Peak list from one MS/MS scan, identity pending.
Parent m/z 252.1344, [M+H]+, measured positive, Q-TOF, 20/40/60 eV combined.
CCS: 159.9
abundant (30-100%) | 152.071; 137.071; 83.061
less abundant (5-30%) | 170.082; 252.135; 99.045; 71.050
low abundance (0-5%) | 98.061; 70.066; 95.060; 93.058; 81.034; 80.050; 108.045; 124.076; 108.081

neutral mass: 251.1270
precursor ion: C12H18N3O3+
fragments: 170.082 C8H12NO3+; 152.071 C8H10NO2+; 137.071 C7H9N2O+; 99.045 C5H7O2+; 98.061 C5H8NO+; 83.061 C4H7N2+; 71.050 C4H7O+; 70.066 C4H8N+
formula: C12H17N3O3
rdbe: 6
groups: carboxylic acid, amide, pyrazole
name: (1s,3s)-3-[3-(4-methyl-1H-pyrazol-1-yl)propanamido]cyclobutane-1-carboxylic acid
smiles: Cc1cnn(CCC(=O)NC2CC(C(=O)O)C2)c1
